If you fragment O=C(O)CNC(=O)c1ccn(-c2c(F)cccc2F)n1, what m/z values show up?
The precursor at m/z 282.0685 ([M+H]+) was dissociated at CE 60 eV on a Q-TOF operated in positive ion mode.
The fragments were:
big peaks	113.020 [C6H3F2+]; 139.023; 152.031; 179.042 [C9H5F2N2+]
mid-size peaks	63.023; 93.014 [C6H2F+]; 101.020; 120.025; 125.020; 132.025; 141.026; 159.036; 178.034 [C9H4F2N2+]; 207.037 [C10H5F2N2O+]
small peaks	112.012 [C6H2F2+]; 126.017; 127.036; 148.030
Collision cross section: 159.4
